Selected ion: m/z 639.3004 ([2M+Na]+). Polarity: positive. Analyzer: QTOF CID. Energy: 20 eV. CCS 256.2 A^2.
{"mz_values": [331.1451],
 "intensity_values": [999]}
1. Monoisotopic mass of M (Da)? 308.1558
2. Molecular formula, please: C16H24N2O2S
